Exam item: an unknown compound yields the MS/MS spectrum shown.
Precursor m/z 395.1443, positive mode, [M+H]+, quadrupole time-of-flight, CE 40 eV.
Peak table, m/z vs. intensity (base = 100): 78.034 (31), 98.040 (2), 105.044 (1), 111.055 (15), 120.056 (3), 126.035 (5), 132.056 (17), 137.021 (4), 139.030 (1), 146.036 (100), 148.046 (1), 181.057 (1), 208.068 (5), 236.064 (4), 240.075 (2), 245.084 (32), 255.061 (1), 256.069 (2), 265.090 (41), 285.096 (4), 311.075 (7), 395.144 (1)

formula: C17H17F3N6O2
groups: nitrile, urea, pyridine, pyrrolidine, trifluoromethyl
smiles: N#CCCCNC(=O)N1CCC(c2nc(-c3ccccn3)no2)(C(F)(F)F)C1
